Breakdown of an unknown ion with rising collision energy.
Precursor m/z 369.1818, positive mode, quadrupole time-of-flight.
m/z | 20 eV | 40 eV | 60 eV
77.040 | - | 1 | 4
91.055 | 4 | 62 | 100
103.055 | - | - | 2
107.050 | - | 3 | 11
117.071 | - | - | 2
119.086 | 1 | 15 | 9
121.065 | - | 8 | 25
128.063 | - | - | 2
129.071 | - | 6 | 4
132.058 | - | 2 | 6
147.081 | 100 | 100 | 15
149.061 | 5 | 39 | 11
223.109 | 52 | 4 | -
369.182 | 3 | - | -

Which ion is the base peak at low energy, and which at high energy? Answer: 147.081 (C10H11O+) and 91.055 (C7H7+), respectively.
Adduct	[M+H]+
Fragments	223.109 C11H15N2O3+; 149.061 C9H9O2+; 147.081 C10H11O+; 121.065 C8H9O+; 119.086 C9H11+; 107.050 C7H7O+; 91.055 C7H7+
Formula	C21H24N2O4
Smiles	COC(=O)c1ccc(CN(C)C(=O)NC2CC(C)Oc3ccccc32)cc1
